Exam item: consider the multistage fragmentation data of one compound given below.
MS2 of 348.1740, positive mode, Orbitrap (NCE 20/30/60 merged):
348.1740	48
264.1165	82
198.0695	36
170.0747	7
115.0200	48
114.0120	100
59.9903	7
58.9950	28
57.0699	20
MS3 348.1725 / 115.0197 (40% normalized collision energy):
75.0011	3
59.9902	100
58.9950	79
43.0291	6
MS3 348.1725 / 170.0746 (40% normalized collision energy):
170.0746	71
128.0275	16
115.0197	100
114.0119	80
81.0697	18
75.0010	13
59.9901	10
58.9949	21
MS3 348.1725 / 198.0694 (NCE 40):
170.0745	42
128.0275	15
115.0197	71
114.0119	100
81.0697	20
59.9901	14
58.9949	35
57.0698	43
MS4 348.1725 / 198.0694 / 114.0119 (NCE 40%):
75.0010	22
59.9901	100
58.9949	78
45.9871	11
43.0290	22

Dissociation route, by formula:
C18H26N3O2S+, minus C15H21O2 gives C3H5N3S+
C18H26N3O2S+, minus C11H14O2 gives C7H12N3S+
C18H26N3O2S+, minus C10H14O gives C8H12N3OS+, minus C5H8O gives C3H4N3S+
1. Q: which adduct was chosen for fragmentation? [M+H]+
2. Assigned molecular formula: C18H25N3O2S
3. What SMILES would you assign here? CCCCC(=O)Nc1nnc(COc2ccc(C(C)(C)C)cc2)s1
